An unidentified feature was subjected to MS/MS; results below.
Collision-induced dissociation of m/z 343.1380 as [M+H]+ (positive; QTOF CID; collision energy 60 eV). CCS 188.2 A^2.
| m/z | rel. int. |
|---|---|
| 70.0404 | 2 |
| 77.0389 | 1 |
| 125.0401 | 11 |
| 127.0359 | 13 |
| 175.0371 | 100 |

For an [M+H]+ ion, the uncharged species has mass 343.1380 - 1.0073 = 342.1307 Da.
Of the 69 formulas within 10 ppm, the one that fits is C15H17F3N4O2 (+1.1 ppm, RDBE 8).
Interpretation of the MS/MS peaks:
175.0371 C8H6F3O+, loss of C7H12N4O
127.0359 C7H5F2+, loss of C8H13FN4O2
Substructure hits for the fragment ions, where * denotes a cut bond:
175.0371 *Cc1ccc(O*)cc1C(F)(F)F
Identified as CC(C)Oc1ccc(CNC(=O)Cn2cncn2)c(C(F)(F)F)c1 (molecular formula C15H17F3N4O2).
